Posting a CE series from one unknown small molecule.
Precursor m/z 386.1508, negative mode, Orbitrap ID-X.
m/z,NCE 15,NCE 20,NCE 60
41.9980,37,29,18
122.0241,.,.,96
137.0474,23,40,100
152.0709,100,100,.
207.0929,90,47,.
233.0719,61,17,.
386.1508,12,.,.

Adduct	[M-H]-
Fragments	152.0709 C8H10NO2-, 122.0241 C6H4NO2-, 41.9980 CNO-
Formula	C20H22FN3O4
Smiles	COc1cccc(NC(=O)NCC2CC(=O)N(c3ccc(F)cc3)C2)c1OC
